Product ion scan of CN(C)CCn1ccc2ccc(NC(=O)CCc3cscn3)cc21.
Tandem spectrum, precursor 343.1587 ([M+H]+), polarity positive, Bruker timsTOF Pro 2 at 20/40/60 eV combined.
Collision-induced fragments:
140.017: 999 <C6H6NOS+> | 112.022: 563 <C5H6NS+> | 343.160: 325 <C18H23N4OS+> | 98.007: 110 <C4H4NS+> | 85.011: 89 | 325.148: 24 <C18H21N4S+> | 72.082: 24 <C4H10N+>
